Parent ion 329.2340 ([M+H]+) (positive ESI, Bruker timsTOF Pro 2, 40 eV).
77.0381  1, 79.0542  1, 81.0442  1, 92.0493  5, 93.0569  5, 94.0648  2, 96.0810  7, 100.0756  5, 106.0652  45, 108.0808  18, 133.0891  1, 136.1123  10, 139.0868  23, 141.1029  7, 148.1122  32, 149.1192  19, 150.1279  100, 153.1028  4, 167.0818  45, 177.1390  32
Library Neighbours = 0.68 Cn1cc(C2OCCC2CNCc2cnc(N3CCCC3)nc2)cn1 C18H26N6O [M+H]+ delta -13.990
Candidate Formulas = C19H28N4O (+1.3 ppm), C14H28F4N4 (+5.2 ppm), C12H25FN10 (+6.0 ppm); 14 CHNOPSFCl formulas within 10 ppm
Formula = C19H28N4O
Smiles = CC(C)Cc1ccc(CNCC2CCCOC2c2cn[nH]c2)cn1
